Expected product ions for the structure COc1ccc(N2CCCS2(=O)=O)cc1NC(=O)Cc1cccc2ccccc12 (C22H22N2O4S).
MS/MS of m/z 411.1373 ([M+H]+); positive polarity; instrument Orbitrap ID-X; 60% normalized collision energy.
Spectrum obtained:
115.054 (2), 136.063 (9, C7H8N2O+), 141.069 (100), 146.083 (3, C9H10N2+), 151.086 (8, C8H11N2O+), 177.102 (5, C10H13N2O+), 228.056 (12, C9H12N2O3S+), 243.080 (8, C10H15N2O3S+)
